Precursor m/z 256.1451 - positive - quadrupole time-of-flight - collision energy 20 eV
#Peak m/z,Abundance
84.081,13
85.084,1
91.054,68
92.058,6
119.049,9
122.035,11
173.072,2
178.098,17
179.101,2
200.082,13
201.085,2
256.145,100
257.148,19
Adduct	[M+H]+
Neutral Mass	255.1372
Formula	C15H17N3O
Precursor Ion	C15H18N3O+
Fragments	200.082 C11H10N3O+; 178.098 C9H12N3O+; 122.035 C5H4N3O+; 91.054 C7H7+
Neutral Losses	C4H8 (butene) to 200.082; C6H6 (benzene) to 178.098
Smiles	CC(C)CNc1oc(Cc2ccccc2)nc1C#N
Name	2-benzyl-5-[(2-methylpropyl)amino]-1,3-oxazole-4-carbonitrile
